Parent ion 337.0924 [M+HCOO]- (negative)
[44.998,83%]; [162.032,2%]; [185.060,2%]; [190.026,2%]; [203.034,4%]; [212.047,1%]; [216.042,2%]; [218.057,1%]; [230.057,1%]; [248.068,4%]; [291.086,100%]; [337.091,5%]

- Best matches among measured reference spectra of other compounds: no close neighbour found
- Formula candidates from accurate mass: C15H16O6 (-1.7 ppm), C11H12F4N4O (-1.8 ppm), C6H18F2N6OS2 (-3.3 ppm); 23 CHNOPSFCl formulas within 5 ppm
- Anyone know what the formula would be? C15H16O6
- Identify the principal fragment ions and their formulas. 291.086 C15H15O6-, 248.068 C13H12O5-, 203.034 C11H7O4-, 44.998 CHO2-
- Loss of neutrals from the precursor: CH2O2 (formic acid from the adduct) to 291.086
- Classification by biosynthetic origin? Shikimates and Phenylpropanoids; Coumarins; Isocoumarins
- Compound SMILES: COc1cc(O)c2c(c1)C1=CC(O)C(O)CC1(C)OC2=O
- Annotated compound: Altenuene
- Which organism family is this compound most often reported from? Pleosporaceae
- Which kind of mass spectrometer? Orbitrap ID-X
- Which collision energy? stepped or merged NCE 15/20/60
